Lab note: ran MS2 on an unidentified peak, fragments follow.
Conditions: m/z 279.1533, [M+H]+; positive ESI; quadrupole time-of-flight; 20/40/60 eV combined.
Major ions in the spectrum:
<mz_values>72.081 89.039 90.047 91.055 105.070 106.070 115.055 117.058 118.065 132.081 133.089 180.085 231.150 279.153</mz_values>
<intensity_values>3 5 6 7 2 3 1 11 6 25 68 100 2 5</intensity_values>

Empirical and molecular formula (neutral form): C15H22N2OS. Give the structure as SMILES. C(=O)(C(C)Nc1cccc(CSC)c1)N1CCCC1.
